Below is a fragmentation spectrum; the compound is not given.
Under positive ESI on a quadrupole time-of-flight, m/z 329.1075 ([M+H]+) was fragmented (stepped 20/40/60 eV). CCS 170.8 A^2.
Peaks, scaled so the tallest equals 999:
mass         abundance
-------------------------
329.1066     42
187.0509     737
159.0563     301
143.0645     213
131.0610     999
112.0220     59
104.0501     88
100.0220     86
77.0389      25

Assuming [M+H]+, subtracting the adduct gives 329.1075 - 1.0073 = 328.1002 Da for the neutral.
Neutral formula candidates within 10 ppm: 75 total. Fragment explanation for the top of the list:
C13H17FN4O3S -1.0 ppm, 100%
C14H21N2O3PS -2.5 ppm, 100%
C16H16N4O2S +2.5 ppm, 100%
C14H18FN2O4P +4.3 ppm, 86%
C13H14F2N4O4 +5.8 ppm, 86%
Fragment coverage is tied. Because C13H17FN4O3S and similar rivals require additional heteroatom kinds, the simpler C16H16N4O2S is chosen (+2.5 ppm; RDBE 11).
Working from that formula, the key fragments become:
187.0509 C10H7N2O2+, loss of C6H10N2S
159.0563 C9H7N2O+, loss of C7H10N2OS
143.0645 C6H11N2S+, loss of C10H6N2O2
131.0610 C8H7N2+, loss of C8H10N2O2S
100.0220 C4H6NS+, loss of C12H11N3O2
Likely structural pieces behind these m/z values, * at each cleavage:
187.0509 *C(=O)Cn1c(=O)cnc2ccccc21
159.0563 *Cn1c(=O)cnc2ccccc21
143.0645 *N(C)Cc1nc(C)cs1
100.0220 *c1nc(C)cs1
The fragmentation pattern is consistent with Cc1csc(CN(C)C(=O)Cn2c(=O)cnc3ccccc32)n1, formula C16H16N4O2S.
Isomeric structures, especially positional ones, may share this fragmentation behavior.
